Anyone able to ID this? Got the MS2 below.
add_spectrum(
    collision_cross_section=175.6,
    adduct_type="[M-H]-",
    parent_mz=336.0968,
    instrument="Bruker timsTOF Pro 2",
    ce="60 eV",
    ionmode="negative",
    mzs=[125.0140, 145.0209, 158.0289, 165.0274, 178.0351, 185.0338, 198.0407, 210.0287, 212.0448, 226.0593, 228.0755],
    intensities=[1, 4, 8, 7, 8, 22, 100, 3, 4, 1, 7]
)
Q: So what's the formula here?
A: C16H14F3N3O2
Q: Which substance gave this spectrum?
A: 2-(furan-3-yl)-N-methyl-N-{[5-(trifluoromethyl)-1H-1,3-benzodiazol-2-yl]methyl}acetamide
Q: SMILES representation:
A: CN(Cc1nc2cc(C(F)(F)F)ccc2[nH]1)C(=O)Cc1ccoc1
